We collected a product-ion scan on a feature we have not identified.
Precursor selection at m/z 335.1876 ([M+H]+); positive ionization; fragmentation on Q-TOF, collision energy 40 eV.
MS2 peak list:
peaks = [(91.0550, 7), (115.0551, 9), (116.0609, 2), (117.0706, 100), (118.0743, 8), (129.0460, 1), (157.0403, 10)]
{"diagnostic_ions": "91.0550 = benzyl/tropylium", "formula": "C20H22N4O", "rdbe": "12", "groups": "amide; tertiary amine; benzene ring", "smiles": "CN(C)Cc1ccc(CCNC(=O)c2ccc3nccnc3c2)cc1", "name": "N-(2-{4-[(dimethylamino)methyl]phenyl}ethyl)quinoxaline-6-carboxamide"}
